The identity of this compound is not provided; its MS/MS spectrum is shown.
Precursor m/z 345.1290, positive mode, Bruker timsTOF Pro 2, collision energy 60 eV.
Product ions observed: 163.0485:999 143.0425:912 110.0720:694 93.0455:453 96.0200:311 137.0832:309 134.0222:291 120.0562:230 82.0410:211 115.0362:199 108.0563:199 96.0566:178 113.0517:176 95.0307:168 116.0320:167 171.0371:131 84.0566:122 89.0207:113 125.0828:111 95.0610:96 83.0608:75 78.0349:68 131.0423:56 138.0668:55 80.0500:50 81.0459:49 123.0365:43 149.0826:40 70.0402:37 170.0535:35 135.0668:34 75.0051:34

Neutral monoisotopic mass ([M+H]+): 345.1290 - 1.0073 = 344.1217 Da
Neutral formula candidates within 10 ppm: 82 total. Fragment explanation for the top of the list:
C10H16F4N6O3 -0.8 ppm, 99%
C14H19F2N4O2P +1.0 ppm, 100%
C13H15F3N6O2 +2.5 ppm, 100%
C13H18F2N6OS -4.0 ppm, 100%
Explained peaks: C13H15F3N6O2 ties C14H19F2N4O2P. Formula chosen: C13H15F3N6O2 (+2.5 ppm, RDBE 8).
Breaking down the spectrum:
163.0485 C6H6F3N2+, loss of C7H10N4O2
149.0826 C7H9N4+, loss of C6H7F3N2O2
135.0668 C6H7N4+, loss of C7H9F3N2O2
134.0222 C5H3F3N+, loss of C8H13N5O2
84.0566 C3H6N3+, loss of C10H10F3N3O2
83.0608 C4H7N2+, loss of C9H9F3N4O2
80.0500 C5H6N+, loss of C8H10F3N5O2
70.0402 C2H4N3+, loss of C11H12F3N3O2
Product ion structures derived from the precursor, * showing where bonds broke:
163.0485 *Cn1nc(C(F)(F)F)cc1C
84.0566 *C(*)c1ncn[nH]1
83.0608 *c1cc(C)n(*)n1
70.0402 *c1ncn[nH]1
Formula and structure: C13H15F3N6O2; Cc1cc(C(F)(F)F)nn1CC(=O)NC1CCOC1c1ncn[nH]1
